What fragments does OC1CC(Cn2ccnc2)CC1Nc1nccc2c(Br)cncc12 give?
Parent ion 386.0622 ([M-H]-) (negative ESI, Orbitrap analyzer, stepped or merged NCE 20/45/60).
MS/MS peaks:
mz: [67.0298, 78.9186, 83.0499, 182.0723, 221.9673, 386.0617]
rel_int: [92, 53, 10, 3, 45, 100]
ann: ["C3H3N2-", "Br-", "C5H7O-", "C11H8N3-", "C8H5BrN3-", "C17H17BrN5O-"]
